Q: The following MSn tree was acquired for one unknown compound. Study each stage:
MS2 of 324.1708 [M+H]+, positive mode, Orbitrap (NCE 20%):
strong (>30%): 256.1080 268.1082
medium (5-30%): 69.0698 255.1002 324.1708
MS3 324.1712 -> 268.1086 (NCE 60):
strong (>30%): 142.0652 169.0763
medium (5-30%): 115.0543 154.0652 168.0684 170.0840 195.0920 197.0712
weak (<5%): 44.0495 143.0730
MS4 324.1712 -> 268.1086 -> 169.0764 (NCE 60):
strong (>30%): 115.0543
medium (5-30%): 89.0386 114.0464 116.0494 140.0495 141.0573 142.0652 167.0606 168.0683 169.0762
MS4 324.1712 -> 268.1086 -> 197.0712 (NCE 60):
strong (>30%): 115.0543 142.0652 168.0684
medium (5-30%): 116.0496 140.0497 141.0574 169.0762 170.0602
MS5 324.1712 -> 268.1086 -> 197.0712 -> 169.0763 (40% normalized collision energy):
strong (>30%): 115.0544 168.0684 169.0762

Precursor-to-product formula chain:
C19H22N3O2+ -(C4H8)-> C15H14N3O2+ -(C4H5NO2)-> C11H9N2+
Formula	C19H21N3O2
Class	Carboxylic acids and derivatives / Amino acids, peptides, and analogues
Name	neoechinulin A
Smiles	C=CC(C)(C)c1[nH]c2ccccc2c1C=C1NC(=O)C(C)NC1=O
